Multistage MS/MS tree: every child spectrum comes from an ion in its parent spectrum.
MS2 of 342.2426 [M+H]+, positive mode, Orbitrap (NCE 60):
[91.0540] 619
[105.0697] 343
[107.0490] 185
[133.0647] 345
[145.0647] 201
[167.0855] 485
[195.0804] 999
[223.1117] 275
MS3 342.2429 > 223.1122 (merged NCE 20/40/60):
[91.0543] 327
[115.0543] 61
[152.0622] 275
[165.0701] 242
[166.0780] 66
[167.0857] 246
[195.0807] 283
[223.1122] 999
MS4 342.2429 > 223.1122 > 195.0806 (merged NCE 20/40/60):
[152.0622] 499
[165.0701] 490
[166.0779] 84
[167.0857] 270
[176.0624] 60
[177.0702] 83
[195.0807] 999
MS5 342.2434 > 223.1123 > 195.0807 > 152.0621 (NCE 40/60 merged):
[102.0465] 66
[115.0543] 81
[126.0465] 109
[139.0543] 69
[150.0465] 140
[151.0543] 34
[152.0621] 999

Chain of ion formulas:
C22H32NO2+ -(C6H17NO)-> C16H15O+ -(C2H4)-> C14H11O+ -(C2H3O)-> C12H8+
Question: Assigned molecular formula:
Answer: C22H31NO2
Question: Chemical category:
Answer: Benzenoids > Benzene and substituted derivatives > Diphenylmethanes
Question: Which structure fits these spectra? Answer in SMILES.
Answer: CC(C)N(CCC(c1ccccc1)c1cc(CO)ccc1O)C(C)C
Question: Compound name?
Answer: Desfesoterodine
